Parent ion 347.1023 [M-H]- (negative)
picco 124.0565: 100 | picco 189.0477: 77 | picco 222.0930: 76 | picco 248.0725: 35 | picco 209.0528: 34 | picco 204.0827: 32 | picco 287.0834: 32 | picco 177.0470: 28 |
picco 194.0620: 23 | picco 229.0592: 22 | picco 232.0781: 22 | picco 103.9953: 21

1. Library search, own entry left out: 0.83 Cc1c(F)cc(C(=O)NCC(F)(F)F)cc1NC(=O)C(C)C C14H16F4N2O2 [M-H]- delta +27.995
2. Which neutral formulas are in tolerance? C15H16F4N2O3 (-0.4 ppm), C11H22ClFN2O7 (-1.1 ppm), C12H18ClFN6O3 (-4.9 ppm), C15H16N4O6 (+7.4 ppm); 99 CHNOPSFCl formulas within 10 ppm
3. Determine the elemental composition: C15H16F4N2O3
4. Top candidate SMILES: FC(F)(F)CNC(=O)c1cc(F)c(C)c(NC(=O)C2CCCO2)c1
5. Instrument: Bruker timsTOF Pro 2
6. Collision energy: 40 eV
7. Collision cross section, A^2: 174.1
